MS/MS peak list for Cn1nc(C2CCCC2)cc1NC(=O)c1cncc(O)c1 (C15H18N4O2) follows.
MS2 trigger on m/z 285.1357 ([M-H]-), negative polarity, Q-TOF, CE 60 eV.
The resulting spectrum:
m=65.0031 i=8 | m=92.0152 i=15 <C5H2NO-> | m=93.0187 i=10 | m=94.0303 i=100 <C5H4NO-> | m=121.0276 i=2 | m=149.0942 i=3 | m=150.1020 i=2 <C8H12N3-> | m=176.0847 i=2 <C9H10N3O->
